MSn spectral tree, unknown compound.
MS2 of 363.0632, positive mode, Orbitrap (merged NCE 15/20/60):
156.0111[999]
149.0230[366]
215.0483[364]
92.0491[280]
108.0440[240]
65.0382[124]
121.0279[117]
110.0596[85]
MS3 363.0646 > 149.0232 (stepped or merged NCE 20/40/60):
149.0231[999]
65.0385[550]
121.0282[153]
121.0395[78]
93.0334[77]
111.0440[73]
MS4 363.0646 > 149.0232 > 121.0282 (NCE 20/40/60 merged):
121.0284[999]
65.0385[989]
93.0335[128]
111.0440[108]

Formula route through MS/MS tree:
C16H15N2O6S+ -(C8H10N2O3S)-> C8H5O3+ -(CO)-> C7H5O2+
- What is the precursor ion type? [M+H]+
- What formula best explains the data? C16H14N2O6S
- Proposed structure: CC(=O)NS(=O)(=O)c1ccc(NC(=O)c2ccccc2C(=O)O)cc1
- So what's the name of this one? Phthalylsulfacetamide
